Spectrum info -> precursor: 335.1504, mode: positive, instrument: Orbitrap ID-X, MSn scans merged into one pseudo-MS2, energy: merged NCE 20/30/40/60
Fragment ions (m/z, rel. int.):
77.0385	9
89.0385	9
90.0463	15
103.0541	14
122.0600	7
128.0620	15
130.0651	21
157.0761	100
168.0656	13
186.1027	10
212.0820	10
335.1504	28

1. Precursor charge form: [M+H-H2O]+
2. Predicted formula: C19H20N4O3
3. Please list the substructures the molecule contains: amide, alcohol, benzene ring, pyrazole
4. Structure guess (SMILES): c1ccn(-c2ccc(C(O)CNC(=O)c3noc4c3CCCC4)cc2)n1
